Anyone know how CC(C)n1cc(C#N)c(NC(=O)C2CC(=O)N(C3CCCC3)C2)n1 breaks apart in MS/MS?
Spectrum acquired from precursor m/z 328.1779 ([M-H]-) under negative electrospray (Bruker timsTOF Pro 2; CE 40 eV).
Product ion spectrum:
MZ | 90.010 | 106.029 | 107.037 | 133.015 | 134.069 | 138.092 | 149.083 | 166.087 | 231.089 | 284.116 | 286.132 | 328.179
RA | 4 | 19 | 68 | 100 | 3 | 5 | 12 | 6 | 4 | 3 | 50 | 20
ann | C4N3- | C6H4NO- | C4H3N4- | C5HN4O- | - | C8H12NO- | C7H9N4- | C9H12NO2- | C11H11N4O2- | C14H14N5O2- | C14H16N5O2- | C17H22N5O2-
